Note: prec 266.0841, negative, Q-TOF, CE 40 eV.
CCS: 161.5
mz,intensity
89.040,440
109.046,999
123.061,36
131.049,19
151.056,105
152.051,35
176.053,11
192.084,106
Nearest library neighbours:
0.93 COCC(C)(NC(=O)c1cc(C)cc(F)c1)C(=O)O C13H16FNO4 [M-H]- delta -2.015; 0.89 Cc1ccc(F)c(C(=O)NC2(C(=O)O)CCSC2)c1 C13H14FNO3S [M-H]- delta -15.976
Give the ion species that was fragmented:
[M-H]-
Formulas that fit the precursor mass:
C13H14FNO4 (+2.6 ppm), C7H15FN5O3P (+6.4 ppm), C8H14F5NO3 (+7.5 ppm); 19 CHNOPSFCl formulas within 10 ppm
Elemental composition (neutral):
C13H14FNO4
Assign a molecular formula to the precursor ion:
C13H13FNO4-
Fragment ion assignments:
192.084 C11H11FNO-; 109.046 C7H6F-; 89.040 C7H5-
Proposed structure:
O=C(O)C1(NC(=O)c2cccc(F)c2C)CCOC1
